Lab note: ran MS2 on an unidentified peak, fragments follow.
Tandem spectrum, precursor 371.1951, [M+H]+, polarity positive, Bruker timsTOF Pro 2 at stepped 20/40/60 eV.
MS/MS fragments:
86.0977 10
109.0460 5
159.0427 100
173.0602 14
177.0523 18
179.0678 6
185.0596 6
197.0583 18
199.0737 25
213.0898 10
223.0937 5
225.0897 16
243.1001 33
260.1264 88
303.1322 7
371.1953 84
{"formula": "C19H25F3N2O2", "rdbe": "7", "smiles": "C1COCCC1(CNC(=O)NC(C)C1CC1)c1cccc(C(F)(F)F)c1", "name": "3-(1-cyclopropylethyl)-1-({4-[3-(trifluoromethyl)phenyl]oxan-4-yl}methyl)urea"}
